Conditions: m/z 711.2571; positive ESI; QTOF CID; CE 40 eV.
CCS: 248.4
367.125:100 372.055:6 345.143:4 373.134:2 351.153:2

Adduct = [2M+Na]+
Formula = C16H19F3N2O3
